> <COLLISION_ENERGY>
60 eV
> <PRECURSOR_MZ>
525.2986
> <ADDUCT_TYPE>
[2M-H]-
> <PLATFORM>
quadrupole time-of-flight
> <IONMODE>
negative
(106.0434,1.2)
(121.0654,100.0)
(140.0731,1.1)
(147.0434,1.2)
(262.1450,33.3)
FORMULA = C15H21NO3
FRAGMENTS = 262.1450 C15H20NO3-; 121.0654 C8H9O-
SMILES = Cc1ccc(CC(=O)NC2CCCCC2O)cc1O
